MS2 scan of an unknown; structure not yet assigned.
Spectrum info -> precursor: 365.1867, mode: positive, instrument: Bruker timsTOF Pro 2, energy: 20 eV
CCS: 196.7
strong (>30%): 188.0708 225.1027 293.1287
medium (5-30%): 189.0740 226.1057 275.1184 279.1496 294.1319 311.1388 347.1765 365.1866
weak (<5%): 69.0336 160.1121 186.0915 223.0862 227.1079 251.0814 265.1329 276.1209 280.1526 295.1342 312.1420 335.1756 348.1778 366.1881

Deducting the [M+H]+ adduct from the precursor gives 365.1867 - 1.0073 = 364.1794 Da.
For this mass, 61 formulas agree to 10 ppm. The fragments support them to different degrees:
C22H24N2O3 +2.0 ppm, 80%
C12H22F2N8O3 +3.1 ppm, 73%
C16H25N6O2P +4.8 ppm, 77%
C15H21FN8O2 +6.2 ppm, 74%
Best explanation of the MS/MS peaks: C22H24N2O3 (+2.0 ppm, RDBE 12).
Reading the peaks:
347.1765 C22H23N2O2+, loss of water (H2O)
311.1388 C18H19N2O3+, loss of C4H6
293.1287 C18H17N2O2+, loss of C4H8O
279.1496 C18H19N2O+, loss of C4H6O2
275.1184 C18H15N2O+, loss of C4H10O2
225.1027 C14H13N2O+, loss of C8H12O2
188.0708 C11H10NO2+, loss of C11H15NO
69.0336 C4H5O+, loss of C18H20N2O2
Possible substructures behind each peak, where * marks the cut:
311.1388 *OCc1cccc(NC(=O)c2cccc(NC(=O)C3CC3)c2)c1
293.1287 *Cc1cccc(NC(=O)c2cccc(NC(=O)C3CC3)c2)c1
225.1027 *Cc1cccc(NC(=O)c2cccc(N*)c2)c1
188.0708 *C(=O)c1cccc(NC(=O)C2CC2)c1
Taken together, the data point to O=C(Nc1cccc(COCC2CC2)c1)c1cccc(NC(=O)C2CC2)c1 (C22H24N2O3).
